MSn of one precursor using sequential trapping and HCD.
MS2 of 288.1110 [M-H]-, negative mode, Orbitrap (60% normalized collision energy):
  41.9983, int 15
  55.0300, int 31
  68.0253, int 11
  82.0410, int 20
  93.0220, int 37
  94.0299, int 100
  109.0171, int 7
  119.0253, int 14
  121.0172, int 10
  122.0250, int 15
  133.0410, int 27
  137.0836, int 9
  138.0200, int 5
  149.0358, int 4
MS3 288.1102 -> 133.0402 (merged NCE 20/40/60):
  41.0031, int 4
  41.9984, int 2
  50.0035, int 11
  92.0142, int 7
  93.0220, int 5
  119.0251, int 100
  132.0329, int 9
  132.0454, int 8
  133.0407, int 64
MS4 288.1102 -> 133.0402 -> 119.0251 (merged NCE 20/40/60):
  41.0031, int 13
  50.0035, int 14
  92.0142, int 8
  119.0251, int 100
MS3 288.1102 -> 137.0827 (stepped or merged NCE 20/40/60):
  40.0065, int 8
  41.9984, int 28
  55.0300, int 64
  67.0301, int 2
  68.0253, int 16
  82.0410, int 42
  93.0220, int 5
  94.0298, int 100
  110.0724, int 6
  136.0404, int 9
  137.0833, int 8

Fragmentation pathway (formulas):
C13H14N5O3- -(C6H9N3O2)-> C7H5N2O- -(CH2)-> C6H3N2O-
C13H14N5O3- -(C7H5NO3)-> C6H9N4-
{"formula": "C13H15N5O3", "smiles": "Cn1ncnc1C1COCCN1C(=O)c1ccc(=O)[nH]c1"}
